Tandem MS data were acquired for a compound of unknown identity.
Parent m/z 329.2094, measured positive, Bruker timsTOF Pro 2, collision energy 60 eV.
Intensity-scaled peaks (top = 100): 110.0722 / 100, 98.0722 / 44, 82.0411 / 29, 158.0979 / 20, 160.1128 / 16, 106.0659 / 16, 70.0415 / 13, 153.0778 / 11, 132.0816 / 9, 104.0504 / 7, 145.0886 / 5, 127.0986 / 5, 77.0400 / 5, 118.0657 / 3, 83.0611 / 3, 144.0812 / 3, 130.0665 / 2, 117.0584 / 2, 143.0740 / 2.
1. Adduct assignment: [M+H]+
2. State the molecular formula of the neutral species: C17H24N6O
3. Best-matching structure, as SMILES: CCn1cnnc1CNC(=O)NCC1CCN(c2ccccc2)C1
